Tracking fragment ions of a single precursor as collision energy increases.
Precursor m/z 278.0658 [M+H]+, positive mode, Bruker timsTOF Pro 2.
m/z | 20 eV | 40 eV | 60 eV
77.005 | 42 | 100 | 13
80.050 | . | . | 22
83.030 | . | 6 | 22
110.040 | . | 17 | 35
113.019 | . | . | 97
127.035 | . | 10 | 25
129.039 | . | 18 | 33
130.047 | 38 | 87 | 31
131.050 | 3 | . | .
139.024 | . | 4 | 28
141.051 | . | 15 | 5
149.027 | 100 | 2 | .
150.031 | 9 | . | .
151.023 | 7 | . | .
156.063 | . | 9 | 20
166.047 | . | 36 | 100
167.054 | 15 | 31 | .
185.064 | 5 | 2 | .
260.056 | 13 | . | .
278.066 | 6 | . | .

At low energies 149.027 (C5H9O3S+) dominates the spectrum; 166.047 (C9H6F2N+) does so at high energies.
- Formula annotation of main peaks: 260.056 C11H12F2NO2S+, 166.047 C9H6F2N+, 156.063 C8H8F2N+, 149.027 C5H9O3S+, 130.047 C6H6F2N+, 113.019 C6H3F2+, 110.040 C6H5FN+, 77.005 C2H5OS+
- Determine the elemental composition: C11H13F2NO3S
- SMILES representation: CCS(=O)(=O)C(C)C(=O)Nc1ccc(F)c(F)c1
